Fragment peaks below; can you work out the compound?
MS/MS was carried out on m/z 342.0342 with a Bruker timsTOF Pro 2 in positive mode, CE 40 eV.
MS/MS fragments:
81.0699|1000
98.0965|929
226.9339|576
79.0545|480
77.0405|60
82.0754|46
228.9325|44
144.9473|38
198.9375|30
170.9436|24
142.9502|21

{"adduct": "[M+H]+", "fragments": "226.9339 C8H4BrO3+; 98.0965 C6H12N+; 81.0699 C6H9+; 79.0545 C6H7+", "formula": "C14H16BrNO4", "rdbe": "7", "smiles": "O=C(NCC1CCCC1O)c1cc(Br)cc(C(=O)O)c1"}
